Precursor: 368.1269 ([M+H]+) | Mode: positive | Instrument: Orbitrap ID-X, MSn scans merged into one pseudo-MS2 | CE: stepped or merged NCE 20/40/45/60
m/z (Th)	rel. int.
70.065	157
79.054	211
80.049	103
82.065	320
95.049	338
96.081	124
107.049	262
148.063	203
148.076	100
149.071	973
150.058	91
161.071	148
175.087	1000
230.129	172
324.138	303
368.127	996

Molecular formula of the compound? C16H21N3O5S
Q: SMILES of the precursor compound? Cc1ccc2oc(N3CCN(CCS(=O)(=O)CC(=O)O)CC3)nc2c1
